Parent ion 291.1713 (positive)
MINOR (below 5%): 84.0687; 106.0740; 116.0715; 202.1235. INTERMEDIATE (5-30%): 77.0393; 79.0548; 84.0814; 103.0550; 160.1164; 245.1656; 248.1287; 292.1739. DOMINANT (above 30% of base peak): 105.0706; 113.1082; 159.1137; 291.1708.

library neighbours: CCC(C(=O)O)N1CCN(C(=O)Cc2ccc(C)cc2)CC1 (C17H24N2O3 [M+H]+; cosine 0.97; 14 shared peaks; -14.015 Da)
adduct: [M+H]+
formula: C16H22N2O3
precursor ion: C16H23N2O3+
fragments: 248.1287 C14H18NO3+; 245.1656 C15H21N2O+; 159.1137 C7H15N2O2+; 113.1082 C6H13N2+; 105.0706 C8H9+; 103.0550 C8H7+; 79.0548 C6H7+; 77.0393 C6H5+
diagnostic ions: 77.0393 = phenyl
smiles: O=C(Cc1ccc(C)cc1)N1CCN(C(C)C(=O)O)CC1
instrument: Bruker timsTOF Pro 2
collision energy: 20/40/60 eV combined
ccs: 167.7
